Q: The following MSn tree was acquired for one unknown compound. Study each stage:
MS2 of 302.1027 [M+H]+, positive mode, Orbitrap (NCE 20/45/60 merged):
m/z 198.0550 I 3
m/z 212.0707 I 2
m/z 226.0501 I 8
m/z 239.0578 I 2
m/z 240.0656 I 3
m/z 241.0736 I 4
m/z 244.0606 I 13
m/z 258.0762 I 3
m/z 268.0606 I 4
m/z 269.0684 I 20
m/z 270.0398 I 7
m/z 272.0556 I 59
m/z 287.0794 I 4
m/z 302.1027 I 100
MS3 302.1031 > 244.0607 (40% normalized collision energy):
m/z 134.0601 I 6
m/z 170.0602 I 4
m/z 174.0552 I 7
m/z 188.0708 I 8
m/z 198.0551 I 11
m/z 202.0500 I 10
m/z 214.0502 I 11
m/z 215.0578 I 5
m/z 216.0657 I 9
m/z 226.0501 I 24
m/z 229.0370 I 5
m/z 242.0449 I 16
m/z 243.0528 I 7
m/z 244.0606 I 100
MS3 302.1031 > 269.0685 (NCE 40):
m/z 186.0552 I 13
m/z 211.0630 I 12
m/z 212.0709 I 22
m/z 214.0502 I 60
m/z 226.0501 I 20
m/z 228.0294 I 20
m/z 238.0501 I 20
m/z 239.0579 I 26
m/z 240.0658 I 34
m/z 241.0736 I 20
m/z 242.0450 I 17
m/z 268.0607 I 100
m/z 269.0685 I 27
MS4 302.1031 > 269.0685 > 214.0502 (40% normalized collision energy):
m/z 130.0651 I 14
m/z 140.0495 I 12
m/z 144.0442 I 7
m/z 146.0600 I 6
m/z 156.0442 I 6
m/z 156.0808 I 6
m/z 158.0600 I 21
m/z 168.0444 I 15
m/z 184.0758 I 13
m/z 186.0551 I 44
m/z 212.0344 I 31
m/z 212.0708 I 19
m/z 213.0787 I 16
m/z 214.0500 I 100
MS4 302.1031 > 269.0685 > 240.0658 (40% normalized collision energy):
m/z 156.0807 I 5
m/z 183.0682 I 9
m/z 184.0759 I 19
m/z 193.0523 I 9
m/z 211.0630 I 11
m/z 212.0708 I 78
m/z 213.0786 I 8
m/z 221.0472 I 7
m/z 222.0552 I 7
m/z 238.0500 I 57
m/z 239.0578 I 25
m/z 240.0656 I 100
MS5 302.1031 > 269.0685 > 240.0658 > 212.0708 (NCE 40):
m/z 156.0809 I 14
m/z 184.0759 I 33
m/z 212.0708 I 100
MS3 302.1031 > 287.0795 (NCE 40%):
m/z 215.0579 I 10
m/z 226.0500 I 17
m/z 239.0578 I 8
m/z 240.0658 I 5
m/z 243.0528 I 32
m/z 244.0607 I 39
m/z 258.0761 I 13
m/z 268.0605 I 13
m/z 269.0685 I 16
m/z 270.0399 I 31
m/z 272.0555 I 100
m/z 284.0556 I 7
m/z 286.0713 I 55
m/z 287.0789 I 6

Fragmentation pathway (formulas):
C16H16NO5+ -(C3H6O)-> C13H10NO4+
C16H16NO5+ -(CH5O)-> C15H11NO4+ -(CHO)-> C14H10NO3+ -(CO)-> C13H10NO2+
C16H16NO5+ -(CH3)-> C15H13NO5+
Elemental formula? C16H15NO5
What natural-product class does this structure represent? Alkaloids > Anthranilic acid alkaloids > Acridone alkaloids
Compound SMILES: COc1cc2c(c(O)c1OC)c(=O)c1cccc(O)c1n2C
Give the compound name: 1,5-dihydroxy-2,3-dimethoxy-10-methyl-9-acridone
Which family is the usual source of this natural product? Rutaceae
